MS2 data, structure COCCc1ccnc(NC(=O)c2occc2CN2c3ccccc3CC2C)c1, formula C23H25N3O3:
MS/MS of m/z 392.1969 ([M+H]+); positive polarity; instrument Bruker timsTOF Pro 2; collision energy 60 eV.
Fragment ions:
81.0341 <32> = C5H5O+
104.0500 <45> = C7H6N+
118.0656 <32> = C8H8N+
147.0557 <100> = C8H7N2O+
185.0715 <38> = C11H9N2O+
199.0873 <67> = C12H11N2O+
214.0744 <32> = C12H10N2O2+
227.0822 <57> = C13H11N2O2+
